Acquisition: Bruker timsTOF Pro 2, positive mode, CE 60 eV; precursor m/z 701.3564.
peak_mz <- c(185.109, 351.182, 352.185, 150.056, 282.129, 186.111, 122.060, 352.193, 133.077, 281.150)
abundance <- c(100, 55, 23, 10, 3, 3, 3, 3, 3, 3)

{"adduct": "[2M+H]+", "formula": "C20H22N4O2", "fragments": "351.182 C20H23N4O2+, 185.109 C12H13N2+, 150.056 C8H8NO2+", "groups": "amide; benzene ring; pyridine; pyrrolidine; imidazole", "smiles": "CCc1cc(C(=O)N2CCCC2c2nc3ccccc3n2C)cc(=O)[nH]1", "name": "6-ethyl-4-[2-(1-methyl-1H-1,3-benzodiazol-2-yl)pyrrolidine-1-carbonyl]-1,2-dihydropyridin-2-one"}
